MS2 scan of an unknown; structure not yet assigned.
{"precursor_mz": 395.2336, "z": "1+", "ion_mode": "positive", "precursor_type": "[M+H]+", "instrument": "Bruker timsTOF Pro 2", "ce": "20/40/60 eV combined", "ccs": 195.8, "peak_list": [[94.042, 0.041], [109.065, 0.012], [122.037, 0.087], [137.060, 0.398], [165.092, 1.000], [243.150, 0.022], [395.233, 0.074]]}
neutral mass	394.2256
precursor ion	C24H31N2O3+
fragments	165.092 C10H13O2+, 137.060 C8H9O2+, 122.037 C7H6O2+, 94.042 C6H6O+
formula	C24H30N2O3
rdbe	11
groups	lactam; methoxy; aniline nitrogen; benzene ring
smiles	CCOc1cc(CN2CC(CCN3CCCC3=O)c3ccccc32)ccc1OC
